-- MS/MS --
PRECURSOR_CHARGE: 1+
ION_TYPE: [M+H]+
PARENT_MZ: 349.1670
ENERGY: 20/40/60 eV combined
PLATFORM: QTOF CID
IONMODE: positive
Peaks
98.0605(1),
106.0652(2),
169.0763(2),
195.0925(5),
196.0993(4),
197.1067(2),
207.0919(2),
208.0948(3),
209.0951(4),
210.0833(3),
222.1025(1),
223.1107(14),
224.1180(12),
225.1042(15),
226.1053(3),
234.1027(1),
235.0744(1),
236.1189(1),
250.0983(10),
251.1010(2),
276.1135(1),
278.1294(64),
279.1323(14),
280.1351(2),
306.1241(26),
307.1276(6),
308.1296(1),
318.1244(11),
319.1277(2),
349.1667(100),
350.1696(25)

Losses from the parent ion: CH5N (methylamine) to 318.1244
Neutral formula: C20H20N4O2
Predicted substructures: amide; lactam; benzene ring; imidazole
What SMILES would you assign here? CN1CC(C(=O)Nc2ccc(-c3nc4ccccc4n3C)cc2)CC1=O
